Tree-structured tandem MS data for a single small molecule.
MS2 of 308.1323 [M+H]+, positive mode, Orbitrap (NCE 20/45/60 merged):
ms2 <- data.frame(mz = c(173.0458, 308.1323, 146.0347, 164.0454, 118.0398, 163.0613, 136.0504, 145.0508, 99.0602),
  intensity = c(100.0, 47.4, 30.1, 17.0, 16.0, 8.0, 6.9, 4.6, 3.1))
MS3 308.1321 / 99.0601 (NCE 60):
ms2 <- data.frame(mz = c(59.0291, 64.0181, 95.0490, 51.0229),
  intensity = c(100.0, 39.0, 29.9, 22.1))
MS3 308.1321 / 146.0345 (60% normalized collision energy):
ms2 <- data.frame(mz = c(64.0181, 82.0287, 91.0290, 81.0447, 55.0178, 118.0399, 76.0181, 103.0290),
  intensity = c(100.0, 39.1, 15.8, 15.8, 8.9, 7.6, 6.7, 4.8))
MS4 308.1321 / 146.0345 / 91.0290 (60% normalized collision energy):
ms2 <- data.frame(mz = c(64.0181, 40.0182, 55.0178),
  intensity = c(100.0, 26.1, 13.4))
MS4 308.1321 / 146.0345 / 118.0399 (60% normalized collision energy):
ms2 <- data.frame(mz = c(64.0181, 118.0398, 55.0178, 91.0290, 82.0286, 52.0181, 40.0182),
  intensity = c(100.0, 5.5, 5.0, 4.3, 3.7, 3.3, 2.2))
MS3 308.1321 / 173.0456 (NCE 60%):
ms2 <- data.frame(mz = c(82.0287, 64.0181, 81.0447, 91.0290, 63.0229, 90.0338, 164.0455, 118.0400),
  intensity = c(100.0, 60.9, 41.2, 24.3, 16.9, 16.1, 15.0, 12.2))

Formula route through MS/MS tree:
C14H16F2N5O+, minus C8H8FN5O gives C6H8F+
C14H16F2N5O+, minus C6H11F2N gives C8H5N4O+
Composition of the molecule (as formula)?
C14H15F2N5O
Candidate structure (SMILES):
O=C(NC1CCC(F)(F)CC1)c1cccnc1-n1cncn1
